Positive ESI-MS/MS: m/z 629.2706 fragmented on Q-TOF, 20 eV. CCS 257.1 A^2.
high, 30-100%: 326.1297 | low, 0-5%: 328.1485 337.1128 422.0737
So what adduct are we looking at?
[2M+Na]+
State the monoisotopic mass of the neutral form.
303.1405
What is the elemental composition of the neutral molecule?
C16H21N3OS
What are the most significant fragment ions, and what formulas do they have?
326.1297 C16H21N3NaOS+
